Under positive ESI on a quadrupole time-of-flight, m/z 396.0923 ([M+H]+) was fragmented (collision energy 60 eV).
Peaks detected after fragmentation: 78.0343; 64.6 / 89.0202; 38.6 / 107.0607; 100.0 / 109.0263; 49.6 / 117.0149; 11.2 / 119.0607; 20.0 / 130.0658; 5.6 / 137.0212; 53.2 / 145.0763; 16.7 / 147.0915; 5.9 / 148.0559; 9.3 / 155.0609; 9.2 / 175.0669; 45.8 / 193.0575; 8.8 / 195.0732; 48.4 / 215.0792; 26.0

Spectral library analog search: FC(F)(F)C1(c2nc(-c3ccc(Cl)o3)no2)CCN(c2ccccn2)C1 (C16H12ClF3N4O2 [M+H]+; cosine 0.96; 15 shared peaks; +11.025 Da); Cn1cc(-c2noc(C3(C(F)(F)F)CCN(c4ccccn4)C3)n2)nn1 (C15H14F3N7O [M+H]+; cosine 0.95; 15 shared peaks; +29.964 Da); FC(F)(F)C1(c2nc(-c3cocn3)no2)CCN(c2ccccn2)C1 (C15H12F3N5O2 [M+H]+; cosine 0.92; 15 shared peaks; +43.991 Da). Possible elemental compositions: C11H22Cl2F2N5O2P (-1.5 ppm), C16H12F3N5O4 (+2.2 ppm), C11H18F4N3O6P (-4.8 ppm), C13H18F5NO5S (+6.2 ppm); 171 CHNOPSFCl formulas within 10 ppm. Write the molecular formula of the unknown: C16H12F3N5O4. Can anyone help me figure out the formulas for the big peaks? 195.0732 C10H9F2N2+, 175.0669 C10H8FN2+, 109.0263 C4H4F3+, 107.0607 C6H7N2+, 78.0343 C5H4N+. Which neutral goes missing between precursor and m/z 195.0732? C6H4FN3O4. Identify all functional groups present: nitro; pyridine; pyrrolidine; furan; trifluoromethyl. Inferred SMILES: C1(c2nc(-c3ccc([N+](=O)[O-])o3)no2)(C(F)(F)F)CCN(c2ccccn2)C1.
